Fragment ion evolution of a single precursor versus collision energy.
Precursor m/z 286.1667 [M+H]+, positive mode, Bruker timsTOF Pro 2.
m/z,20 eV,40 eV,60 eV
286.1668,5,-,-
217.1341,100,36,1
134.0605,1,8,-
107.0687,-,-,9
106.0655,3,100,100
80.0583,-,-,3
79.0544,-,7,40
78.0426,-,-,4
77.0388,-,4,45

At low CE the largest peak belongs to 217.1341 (C13H17N2O+); by high CE, 106.0655 (C7H8N+) is largest.
Assign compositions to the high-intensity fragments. 217.1341 C13H17N2O+; 106.0655 C7H8N+; 77.0388 C6H5+. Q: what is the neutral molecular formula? C15H19N5O. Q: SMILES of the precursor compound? CCc1ccnc(C(=O)N2CCCC2Cn2ccnn2)c1.
